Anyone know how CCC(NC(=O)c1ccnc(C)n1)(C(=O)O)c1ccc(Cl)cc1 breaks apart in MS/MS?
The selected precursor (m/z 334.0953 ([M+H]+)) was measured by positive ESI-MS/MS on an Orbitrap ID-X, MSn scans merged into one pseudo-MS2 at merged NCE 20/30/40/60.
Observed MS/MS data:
141.010; 100 (C7H6ClO+) / 113.015; 96 (C6H6Cl+) / 95.049; 91 / 77.038; 78 (C6H5+) / 138.066; 74 (C6H8N3O+) / 93.045; 63 (C5H5N2+) / 168.058; 61 (C9H11ClN+) / 51.023; 44 / 125.015; 44 (C7H6Cl+) / 169.042; 37 (C9H10ClO+) / 57.033; 28 (C3H5O+) / 42.034; 24 / 43.018; 23 / 116.062; 20 (C9H8+) / 197.036; 18 (C10H10ClO2+) / 105.045; 18 (C6H5N2+) / 95.060; 15 (C5H7N2+) / 115.054; 15 (C9H7+) / 91.054; 14 / 139.050; 13
